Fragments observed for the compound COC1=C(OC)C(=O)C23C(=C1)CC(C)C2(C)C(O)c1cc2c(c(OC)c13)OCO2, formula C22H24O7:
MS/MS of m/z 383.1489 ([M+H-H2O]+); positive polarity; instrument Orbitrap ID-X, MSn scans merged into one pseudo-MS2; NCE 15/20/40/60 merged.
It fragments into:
{383.1488 ... 8 C22H23O6+ | 355.1535 ... 18 C21H23O5+ | 341.1017 ... 100 C19H17O6+ | 326.0786 ... 10 C18H14O6+ | 313.1071 ... 38 C18H17O5+ | 311.0556 ... 3 C17H11O6+ | 298.0841 ... 26 C17H14O5+ | 283.0609 ... 16 C16H11O5+ | 280.0740 ... 4 C17H12O4+ | 271.0605 ... 6 C15H11O5+ | 269.0815 ... 6 C16H13O4+ | 255.0656 ... 22 C15H11O4+ | 237.0551 ... 5 C15H9O3+ | 227.0705 ... 11 C14H11O3+ | 165.0544 ... 4 C9H9O3+}
